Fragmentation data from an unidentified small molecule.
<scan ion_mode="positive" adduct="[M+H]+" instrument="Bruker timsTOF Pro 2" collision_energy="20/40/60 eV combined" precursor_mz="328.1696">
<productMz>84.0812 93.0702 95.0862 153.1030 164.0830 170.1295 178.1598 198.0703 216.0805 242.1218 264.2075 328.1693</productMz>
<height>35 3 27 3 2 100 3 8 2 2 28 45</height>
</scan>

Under [M+H]+, neutral M equals 328.1696 - 1.0073 = 327.1623 Da.
Got 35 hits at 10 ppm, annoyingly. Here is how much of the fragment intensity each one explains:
C12H26FN3O4S -1.5 ppm, 97%
C15H25N3O3S +2.0 ppm, 100%
C10H20F3N7O2 -2.2 ppm, 86%
C13H30NO4PS -3.0 ppm, 96%
C9H26N7O2PS +5.2 ppm, 96%
Selected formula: C15H25N3O3S (error +2.0 ppm, RDBE 5).
Interpretation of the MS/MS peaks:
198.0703 C8H12N3OS+, loss of C7H14O2
170.1295 C8H16N3O+, loss of C7H10O2S
95.0862 C7H11+, loss of C8H15N3O3S
93.0702 C7H9+, loss of C8H17N3O3S
84.0812 C5H10N+, loss of C10H16N2O3S; tetrahydropyridinium (piperidine type)
Matched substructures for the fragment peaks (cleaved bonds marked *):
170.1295 *N1CCCC(N2CCNC2=O)C1
95.0862 *C1CC2CCCC12
93.0702 *C1CC2CCCC12
84.0812 *C1CCCN(*)C1
It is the C15H25N3O3S compound drawn as N1CCN(C2CCCN(S(=O)(=O)C3CC4CCCC43)C2)C1=O.
